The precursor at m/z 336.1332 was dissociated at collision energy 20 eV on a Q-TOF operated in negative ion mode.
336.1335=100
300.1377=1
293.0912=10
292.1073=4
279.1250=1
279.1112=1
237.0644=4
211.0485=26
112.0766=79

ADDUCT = [M-H]-
FORMULA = C17H18F3N3O
FRAGMENTS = 293.0912 C15H12F3N2O-, 292.1073 C15H13F3N3-, 237.0644 C12H8F3N2-, 211.0485 C10H6F3N2-, 112.0766 C6H10NO-
SMILES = c1cnc2cc(C(F)(F)F)ccc2c1N1CCC(C)(C(=O)NC)C1
NAME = N,3-dimethyl-1-[7-(trifluoromethyl)quinolin-4-yl]pyrrolidine-3-carboxamide
